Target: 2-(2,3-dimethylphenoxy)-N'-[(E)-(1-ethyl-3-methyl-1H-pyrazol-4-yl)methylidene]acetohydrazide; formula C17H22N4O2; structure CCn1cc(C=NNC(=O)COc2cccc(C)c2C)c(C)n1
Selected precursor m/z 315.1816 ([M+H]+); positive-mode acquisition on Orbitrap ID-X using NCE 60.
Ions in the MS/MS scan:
(105.0699, 41%) / (107.0478, 35%) / (108.0556, 50%) / (109.0635, 26%) / (111.0916, 38%) / (135.0802, 21%) / (136.0870, 73%) / (137.0948, 76%) / (137.1073, 24%) / (163.0867, 100%) / (165.1137, 60%) / (193.1086, 20%)
